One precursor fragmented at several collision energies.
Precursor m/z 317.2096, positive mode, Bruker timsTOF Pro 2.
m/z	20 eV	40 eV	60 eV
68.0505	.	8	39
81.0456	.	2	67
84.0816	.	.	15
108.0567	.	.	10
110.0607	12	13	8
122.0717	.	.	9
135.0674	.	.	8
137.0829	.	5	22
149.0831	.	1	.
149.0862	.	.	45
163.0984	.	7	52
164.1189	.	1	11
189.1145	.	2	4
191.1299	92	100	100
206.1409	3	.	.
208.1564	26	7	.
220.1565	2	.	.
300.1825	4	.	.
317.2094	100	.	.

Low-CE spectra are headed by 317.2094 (C16H25N6O+); high-CE spectra are headed by 191.1299 (C10H15N4+).
{"adduct": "[M+H]+", "fragments": "208.1564 C10H18N5+; 191.1299 C10H15N4+; 164.1189 C9H14N3+; 163.0984 C8H11N4+; 137.0829 C6H9N4+; 110.0607 C6H8NO+; 84.0816 C5H10N+; 81.0456 C4H5N2+", "formula": "C16H24N6O", "smiles": "CNc1cc(N2CCCC2CNCc2c(C)noc2C)ncn1"}
